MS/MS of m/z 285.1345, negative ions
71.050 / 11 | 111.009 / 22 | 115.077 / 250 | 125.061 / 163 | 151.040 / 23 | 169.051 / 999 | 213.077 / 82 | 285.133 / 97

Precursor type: [M-H]-. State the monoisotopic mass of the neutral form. 286.1416. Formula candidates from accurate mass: C14H22O6 (+0.5 ppm), C11H23FO7 (-3.5 ppm), C13H17F3N4 (+4.4 ppm); 13 CHNOPSFCl formulas within 5 ppm. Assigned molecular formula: C14H22O6. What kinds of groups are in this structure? ester, lactone, ketone, alcohol, methoxy. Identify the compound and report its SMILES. CCC(C)(C(=O)CC1C(=O)OC(C)(O)C1C)C(=O)OC. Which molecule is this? methyl 2-ethyl-4-[(3R,4R,5S)-5-hydroxy-4,5-dimethyl-2-oxooxolan-3-yl]-2-methyl-3-oxobutanoate. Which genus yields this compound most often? Curvularia. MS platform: Orbitrap ID-X. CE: NCE 15.
